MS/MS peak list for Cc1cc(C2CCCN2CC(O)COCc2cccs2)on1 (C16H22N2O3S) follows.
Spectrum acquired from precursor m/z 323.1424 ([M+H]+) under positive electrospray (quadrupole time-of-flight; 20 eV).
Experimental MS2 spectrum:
- strong: 97.011 [C5H5S+], 144.102 [C7H14NO2+]
- medium: 225.124 [C11H17N2O3+], 323.143 [C16H23N2O3S+]
- weak: 99.006
